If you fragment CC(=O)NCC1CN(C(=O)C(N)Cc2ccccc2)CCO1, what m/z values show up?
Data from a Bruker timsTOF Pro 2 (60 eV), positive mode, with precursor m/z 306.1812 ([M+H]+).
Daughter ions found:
77.0395:24 80.0506:4 82.0657:4 88.0764:3 91.0551:14 93.0706:10 100.0767:25 102.0472:4 103.0551:100 117.1027:5 118.0658:3 120.0815:92
